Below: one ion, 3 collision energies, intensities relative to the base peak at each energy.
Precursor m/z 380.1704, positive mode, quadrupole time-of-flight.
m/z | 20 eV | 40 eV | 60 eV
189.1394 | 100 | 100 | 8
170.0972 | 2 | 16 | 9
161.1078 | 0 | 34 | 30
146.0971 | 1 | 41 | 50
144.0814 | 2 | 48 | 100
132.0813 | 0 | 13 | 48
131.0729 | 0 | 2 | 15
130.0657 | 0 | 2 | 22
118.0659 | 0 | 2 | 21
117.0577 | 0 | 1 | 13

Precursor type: [M+H]+. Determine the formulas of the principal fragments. 161.1078 C10H13N2+, 132.0813 C9H10N+. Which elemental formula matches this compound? C18H20F3N5O. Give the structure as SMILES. O=C(Nc1cnn(CC(F)(F)F)c1)N1CCCN2c3ccccc3CC2C1.
